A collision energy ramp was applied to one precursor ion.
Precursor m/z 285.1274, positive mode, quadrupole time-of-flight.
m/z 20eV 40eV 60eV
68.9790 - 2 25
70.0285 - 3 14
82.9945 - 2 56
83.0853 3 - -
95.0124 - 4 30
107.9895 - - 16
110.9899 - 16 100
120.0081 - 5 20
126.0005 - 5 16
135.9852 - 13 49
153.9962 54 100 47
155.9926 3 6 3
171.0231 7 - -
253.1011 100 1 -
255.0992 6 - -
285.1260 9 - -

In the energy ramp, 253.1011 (C12H17N2O2S+) starts as the base peak and 110.9899 (C5H3OS+) ends as it.
ADDUCT: [M+H]+
FORMULA: C13H20N2O3S
SMILES: CCCCC(COC)NC(=O)c1cc(C(N)=O)cs1
NAME: N2-(1-methoxyhexan-2-yl)thiophene-2,4-dicarboxamide
